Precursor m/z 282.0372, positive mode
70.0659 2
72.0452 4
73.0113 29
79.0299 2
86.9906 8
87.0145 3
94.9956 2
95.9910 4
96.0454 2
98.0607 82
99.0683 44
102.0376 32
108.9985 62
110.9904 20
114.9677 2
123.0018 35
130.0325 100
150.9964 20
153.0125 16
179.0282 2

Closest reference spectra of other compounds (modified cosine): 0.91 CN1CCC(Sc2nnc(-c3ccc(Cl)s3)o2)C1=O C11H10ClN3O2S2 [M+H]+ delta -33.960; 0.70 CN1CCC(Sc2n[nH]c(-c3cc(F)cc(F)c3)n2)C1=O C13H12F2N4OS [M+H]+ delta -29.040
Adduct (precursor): [M+H]+
Possible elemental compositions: C11H8F5NS (+0.6 ppm), C11H11N3O2S2 (+2.3 ppm), C6H12ClF3N3O2P (-3.0 ppm), C7H7F3N5O2P (+3.5 ppm), C7H12Cl2F3N3O (-3.7 ppm); 48 CHNOPSFCl formulas within 10 ppm
What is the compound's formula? C11H11N3O2S2
Major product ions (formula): 130.0325 C5H8NOS+, 123.0018 C5H3N2S+, 102.0376 C4H8NS+, 99.0683 C5H9NO+, 98.0607 C5H8NO+
Please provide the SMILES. CN1CCC(Sc2nnc(-c3cccs3)o2)C1=O
What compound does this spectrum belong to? 1-methyl-3-{[5-(thiophen-2-yl)-1,3,4-oxadiazol-2-yl]sulfanyl}pyrrolidin-2-one
Instrument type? Bruker timsTOF Pro 2
Which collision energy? 40 eV
Collision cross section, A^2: 159.3
